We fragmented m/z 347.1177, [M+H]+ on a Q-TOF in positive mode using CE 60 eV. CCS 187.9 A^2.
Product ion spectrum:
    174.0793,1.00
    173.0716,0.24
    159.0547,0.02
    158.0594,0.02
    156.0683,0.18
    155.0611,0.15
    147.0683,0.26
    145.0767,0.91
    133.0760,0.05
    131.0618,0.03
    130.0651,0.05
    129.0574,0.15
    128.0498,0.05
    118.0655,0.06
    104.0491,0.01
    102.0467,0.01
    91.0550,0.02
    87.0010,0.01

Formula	C16H18N4O3S
Name	N-(3-methyl-2-oxo-1,2-dihydroquinolin-6-yl)-1-(propan-2-yl)-1H-imidazole-4-sulfonamide
Smiles	Cc1cc2cc(NS(=O)(=O)c3cn(C(C)C)cn3)ccc2[nH]c1=O
